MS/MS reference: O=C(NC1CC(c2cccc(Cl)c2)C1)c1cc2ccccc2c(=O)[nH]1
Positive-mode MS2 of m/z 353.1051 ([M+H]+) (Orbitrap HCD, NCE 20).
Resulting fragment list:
M/Z	Intensity	annotation
129.070	7	C10H9+
130.078	6	C10H10+
162.055	6
165.047	76	C10H10Cl+
171.056	3	C10H7N2O+
189.066	44	C10H9N2O2+
190.050	100
353.105	28	C20H18ClN2O2+
